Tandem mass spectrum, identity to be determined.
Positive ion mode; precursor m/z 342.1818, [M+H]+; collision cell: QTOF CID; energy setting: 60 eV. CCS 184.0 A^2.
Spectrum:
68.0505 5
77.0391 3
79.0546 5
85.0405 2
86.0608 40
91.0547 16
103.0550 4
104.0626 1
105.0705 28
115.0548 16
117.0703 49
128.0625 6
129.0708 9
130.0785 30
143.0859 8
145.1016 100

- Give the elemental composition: C19H23N3O3
- Proposed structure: Cc1noc(C2CC(O)CN2C(=O)Cc2ccc3c(c2)CCCC3)n1
